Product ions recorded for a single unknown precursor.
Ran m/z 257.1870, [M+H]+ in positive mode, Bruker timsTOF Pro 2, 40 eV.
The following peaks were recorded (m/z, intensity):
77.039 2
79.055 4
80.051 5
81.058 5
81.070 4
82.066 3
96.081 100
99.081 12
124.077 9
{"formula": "C13H24N2O3", "groups": "amide; alcohol; secondary amine; piperidine", "smiles": "O=C(CC1(O)CCCNC1)NCC1CCOCC1", "name": "2-(3-hydroxypiperidin-3-yl)-N-[(oxan-4-yl)methyl]acetamide"}
